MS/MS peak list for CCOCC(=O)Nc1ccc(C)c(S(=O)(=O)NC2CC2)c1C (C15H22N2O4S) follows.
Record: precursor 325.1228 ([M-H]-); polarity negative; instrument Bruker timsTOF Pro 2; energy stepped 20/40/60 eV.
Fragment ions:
325.1218 <100.0> (C15H21N2O4S-)
205.1106 <72.2> (C12H15NO2-)
270.0772 <16.6>
206.1197 <9.1> (C12H16NO2-)
102.0551 <7.0> (C4H8NO2-)
131.0357 <4.6>
297.0901 <4.0> (C13H17N2O4S-)
271.0746 <3.3> (C11H15N2O4S-)
178.0891 <2.4>
162.0563 <2.2>
63.9607 <2.1> (O2S-)
